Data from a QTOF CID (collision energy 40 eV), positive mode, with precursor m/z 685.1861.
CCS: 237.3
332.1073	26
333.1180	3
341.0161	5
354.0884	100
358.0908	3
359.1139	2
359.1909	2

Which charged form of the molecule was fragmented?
[2M+Na]+
What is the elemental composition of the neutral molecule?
C16H17N3O3S
Assign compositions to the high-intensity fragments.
354.0884 C16H17N3NaO3S+
